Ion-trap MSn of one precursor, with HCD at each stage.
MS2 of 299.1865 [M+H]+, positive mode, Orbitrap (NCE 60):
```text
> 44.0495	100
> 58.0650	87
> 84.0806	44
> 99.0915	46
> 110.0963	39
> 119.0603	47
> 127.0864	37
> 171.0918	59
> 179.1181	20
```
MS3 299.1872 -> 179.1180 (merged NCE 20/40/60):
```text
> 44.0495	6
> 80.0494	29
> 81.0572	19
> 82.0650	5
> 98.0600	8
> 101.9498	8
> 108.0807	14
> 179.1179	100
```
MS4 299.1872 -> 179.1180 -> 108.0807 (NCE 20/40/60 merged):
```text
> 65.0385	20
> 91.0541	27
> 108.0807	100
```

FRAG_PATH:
C17H23N4O+ -(C7H8N2)-> C10H15N2O+ -(C3H5NO)-> C7H10N+
formula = C17H22N4O
smiles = CN1CCC(N2CCC(c3c[nH]c4ncccc34)CC2)C1=O
